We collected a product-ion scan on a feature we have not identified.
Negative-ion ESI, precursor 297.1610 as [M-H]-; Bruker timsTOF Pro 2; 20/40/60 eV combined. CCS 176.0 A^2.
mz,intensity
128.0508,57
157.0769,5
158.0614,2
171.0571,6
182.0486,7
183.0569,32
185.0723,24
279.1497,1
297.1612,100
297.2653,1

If [M-H]- is correct, the neutral compound is 297.1610 + 1.0073 = 298.1683 Da.
Candidates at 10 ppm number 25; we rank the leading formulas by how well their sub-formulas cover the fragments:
C18H22N2O2 +0.5 ppm, 100%
C8H20F2N8O2 +1.8 ppm, 91%
C13H23ClN6 +3.4 ppm, 53%
Fragments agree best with C18H22N2O2, which has 9 rings plus double bonds and a +0.5 ppm error.
Product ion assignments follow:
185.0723 C11H9N2O-, loss of C7H12O
183.0569 C11H7N2O-, loss of C7H14O
171.0571 C10H7N2O-, loss of C8H14O
157.0769 C10H9N2-, loss of C8H12O2
128.0508 C9H6N-, loss of C9H15NO2
These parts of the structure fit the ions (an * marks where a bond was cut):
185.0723 *CNC(=O)c1cccc2ncccc12
183.0569 *CNC(=O)c1cccc2ncccc12
171.0571 *NC(=O)c1cccc2ncccc12
128.0508 *c1cccc2ncccc12
Note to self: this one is C1CCCC(O)(CNC(=O)c2cccc3ncccc23)CC1, C18H22N2O2.
